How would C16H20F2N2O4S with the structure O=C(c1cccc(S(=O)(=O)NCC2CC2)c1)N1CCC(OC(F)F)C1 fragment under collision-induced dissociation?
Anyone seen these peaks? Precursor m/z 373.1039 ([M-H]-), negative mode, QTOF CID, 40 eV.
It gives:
> 30 %: 134.028, 305.097
5–30 %: 64.971, 172.077, 209.051, 236.038, 238.055, 239.117, 241.135, 265.065, 373.103
≤ 5 %: 193.990
CCS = 187.8
